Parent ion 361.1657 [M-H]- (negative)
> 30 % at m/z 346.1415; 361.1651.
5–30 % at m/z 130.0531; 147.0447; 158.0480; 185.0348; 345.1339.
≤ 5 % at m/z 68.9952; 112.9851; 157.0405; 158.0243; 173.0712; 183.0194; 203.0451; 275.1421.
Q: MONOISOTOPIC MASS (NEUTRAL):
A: 362.1743
Q: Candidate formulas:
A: C13H26N6O4S (-1.8 ppm), C18H26ClF3N2 (-1.9 ppm), C21H22N4O2 (-3.6 ppm), C15H26F4O5 (+3.7 ppm), C9H19F5N10 (+4.3 ppm); 35 CHNOPSFCl formulas within 5 ppm
Q: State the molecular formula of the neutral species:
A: C21H22N4O2
Q: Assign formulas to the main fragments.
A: 346.1415 C20H18N4O2-, 345.1339 C20H17N4O2-, 130.0531 C8H6N2-
Q: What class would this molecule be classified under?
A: Organoheterocyclic compounds > Azoles > Pyrazoles
Q: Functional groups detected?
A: amide, methoxy, secondary amine, benzene ring, pyrazole
Q: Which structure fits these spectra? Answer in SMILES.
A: COc1cc(-c2cn[nH]c2)ccc1C(=O)Nc1ccc2c(c1)CCNCC2
Q: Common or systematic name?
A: Melk-ti
Q: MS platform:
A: Orbitrap ID-X
Q: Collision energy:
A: merged NCE 20/45/60
